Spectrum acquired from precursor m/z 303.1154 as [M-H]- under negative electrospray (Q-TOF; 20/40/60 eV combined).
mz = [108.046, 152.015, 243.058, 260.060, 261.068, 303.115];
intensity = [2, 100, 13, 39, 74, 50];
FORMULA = C16H17FN2O3
SMILES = c1cc(F)cc(OC(C)C)c1NC(=O)c1ccn(C)c(=O)c1
